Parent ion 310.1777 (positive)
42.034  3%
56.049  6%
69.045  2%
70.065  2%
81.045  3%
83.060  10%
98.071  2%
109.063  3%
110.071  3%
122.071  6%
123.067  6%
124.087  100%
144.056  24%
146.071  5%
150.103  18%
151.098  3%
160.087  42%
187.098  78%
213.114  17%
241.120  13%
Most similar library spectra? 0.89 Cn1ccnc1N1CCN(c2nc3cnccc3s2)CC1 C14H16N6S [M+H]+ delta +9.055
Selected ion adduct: [M+H]+
So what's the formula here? C16H19N7
Which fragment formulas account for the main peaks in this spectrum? 187.098 C10H11N4+, 144.056 C8H6N3+, 124.087 C6H10N3+
Equivalents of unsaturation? 11
SMILES: Cc1nc(N2CCN(c3nccn3C)CC2)c2ccncc2n1
Instrument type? Orbitrap ID-X
Which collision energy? NCE 60
